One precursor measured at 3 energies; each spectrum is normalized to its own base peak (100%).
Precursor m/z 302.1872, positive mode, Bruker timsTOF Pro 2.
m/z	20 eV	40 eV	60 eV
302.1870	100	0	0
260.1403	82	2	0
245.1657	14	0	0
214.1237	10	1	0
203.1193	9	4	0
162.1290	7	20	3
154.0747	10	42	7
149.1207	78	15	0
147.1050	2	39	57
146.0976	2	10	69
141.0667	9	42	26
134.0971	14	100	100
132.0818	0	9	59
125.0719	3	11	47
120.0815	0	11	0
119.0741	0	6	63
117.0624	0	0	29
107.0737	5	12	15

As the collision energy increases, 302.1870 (C17H24N3O2+) gives way to 134.0971 (C9H12N+) as the dominant ion.
1. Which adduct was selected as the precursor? [M+H]+
2. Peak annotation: 260.1403 C14H18N3O2+; 162.1290 C11H16N+; 154.0747 C7H10N2O2+; 149.1207 C10H15N+; 147.1050 C10H13N+; 146.0976 C10H12N+; 141.0667 C6H9N2O2+; 134.0971 C9H12N+
3. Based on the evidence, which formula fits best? C17H23N3O2
4. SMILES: Cc1cccc(C(C)C)c1NCc1cc(=O)n(C)c(=O)n1C
5. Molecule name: 1,3-dimethyl-6-({[2-methyl-6-(propan-2-yl)phenyl]amino}methyl)-1,2,3,4-tetrahydropyrimidine-2,4-dione
